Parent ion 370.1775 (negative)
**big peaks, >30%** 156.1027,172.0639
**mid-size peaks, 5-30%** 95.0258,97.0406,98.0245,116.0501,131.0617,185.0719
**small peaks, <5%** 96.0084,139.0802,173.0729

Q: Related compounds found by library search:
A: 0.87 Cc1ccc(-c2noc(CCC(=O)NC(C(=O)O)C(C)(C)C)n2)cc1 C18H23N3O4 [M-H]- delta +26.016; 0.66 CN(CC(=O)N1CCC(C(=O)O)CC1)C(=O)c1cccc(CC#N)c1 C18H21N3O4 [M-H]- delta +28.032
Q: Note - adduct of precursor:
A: [M-H]-
Q: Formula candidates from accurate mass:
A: C20H25N3O4 (+0.7 ppm), C15H28F3N3O2S (-1.8 ppm), C17H29ClF3NO2 (+2.4 ppm), C10H26FN9O3S (-4.2 ppm), C16H31ClFNO5 (-7.3 ppm); 59 CHNOPSFCl formulas within 10 ppm
Q: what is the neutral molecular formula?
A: C20H25N3O4
Q: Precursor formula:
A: C20H24N3O4-
Q: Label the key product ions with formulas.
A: 172.0639 C10H8N2O-; 156.1027 C8H14NO2-; 95.0258 C4H3N2O-
Q: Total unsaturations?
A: 10
Q: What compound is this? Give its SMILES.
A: Cc1ccc(-c2noc(CCC(=O)NC3CCCCCC3C(=O)O)n2)cc1
Q: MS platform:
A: Bruker timsTOF Pro 2
Q: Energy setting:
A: 60 eV
Q: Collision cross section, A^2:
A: 198.6
